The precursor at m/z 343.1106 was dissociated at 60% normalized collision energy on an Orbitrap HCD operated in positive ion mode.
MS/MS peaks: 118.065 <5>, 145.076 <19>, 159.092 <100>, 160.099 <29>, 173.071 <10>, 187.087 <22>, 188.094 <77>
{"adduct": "[M+H]+", "formula": "C18H18N2O3S", "smiles": "Cc1ccc(S(=O)(=O)Cc2nc3cc(C)c(C)cc3[nH]c2=O)cc1"}
